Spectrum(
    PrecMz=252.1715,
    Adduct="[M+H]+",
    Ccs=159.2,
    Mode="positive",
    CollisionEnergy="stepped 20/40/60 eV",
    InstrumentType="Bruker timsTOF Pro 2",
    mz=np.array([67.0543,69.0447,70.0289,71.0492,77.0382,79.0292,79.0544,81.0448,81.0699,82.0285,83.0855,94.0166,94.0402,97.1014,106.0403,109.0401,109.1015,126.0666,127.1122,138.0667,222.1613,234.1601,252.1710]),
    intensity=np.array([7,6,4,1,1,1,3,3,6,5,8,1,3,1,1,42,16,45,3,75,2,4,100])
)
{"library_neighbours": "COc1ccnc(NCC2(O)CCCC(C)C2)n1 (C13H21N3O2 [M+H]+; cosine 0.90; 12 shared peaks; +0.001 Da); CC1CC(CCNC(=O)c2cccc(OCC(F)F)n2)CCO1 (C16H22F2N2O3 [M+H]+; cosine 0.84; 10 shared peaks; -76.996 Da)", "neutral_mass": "251.1634", "candidate_formulas": "C10H22FN3O3 (-1.2 ppm), C11H26NO3P (-3.2 ppm), C13H21N3O2 (+3.4 ppm); 5 CHNOPSFCl formulas within 10 ppm", "formula": "C13H21N3O2", "fragments": "138.0667 C6H8N3O+; 126.0666 C5H8N3O+; 109.1015 C8H13+; 109.0401 C5H5N2O+; 83.0855 C6H11+", "smiles": "COc1ccnc(NCC2CCOC2C(C)C)n1"}
